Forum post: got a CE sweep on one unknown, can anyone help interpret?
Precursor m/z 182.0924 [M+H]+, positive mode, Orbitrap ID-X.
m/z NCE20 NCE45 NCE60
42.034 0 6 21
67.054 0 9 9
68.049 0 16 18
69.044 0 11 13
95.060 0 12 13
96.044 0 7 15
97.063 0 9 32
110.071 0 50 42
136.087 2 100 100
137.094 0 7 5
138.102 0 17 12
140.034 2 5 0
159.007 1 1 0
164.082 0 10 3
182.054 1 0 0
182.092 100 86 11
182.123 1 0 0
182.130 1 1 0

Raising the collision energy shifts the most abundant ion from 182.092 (C8H12N3O2+) to 136.087 (C7H10N3+).
formula: C8H11N3O2
smiles: Cc1nc2n(n1)CC(C(=O)O)CC2
